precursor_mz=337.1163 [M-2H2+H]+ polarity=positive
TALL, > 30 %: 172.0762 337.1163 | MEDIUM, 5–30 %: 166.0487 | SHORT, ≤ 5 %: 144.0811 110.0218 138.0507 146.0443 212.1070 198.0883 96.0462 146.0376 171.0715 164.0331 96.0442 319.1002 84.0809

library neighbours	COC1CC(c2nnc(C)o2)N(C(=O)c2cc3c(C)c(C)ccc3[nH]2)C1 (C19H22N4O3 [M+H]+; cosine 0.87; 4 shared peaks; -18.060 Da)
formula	C17H19F3N2O2
fragments	172.0762 C11H10NO+; 166.0487 C6H7F3NO+; 144.0811 C10H10N+; 138.0507 C5H7F3N+; 110.0218 C3H3F3N+
smiles	C1CC(c2ccc(O)cc2)=CCN1C1CCN(CC(F)(F)F)C1=O
name	3-[4-(4-hydroxyphenyl)-1,2,3,6-tetrahydropyridin-1-yl]-1-(2,2,2-trifluoroethyl)pyrrolidin-2-one
instrument	Bruker timsTOF Pro 2
collision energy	40 eV
ccs	176.4
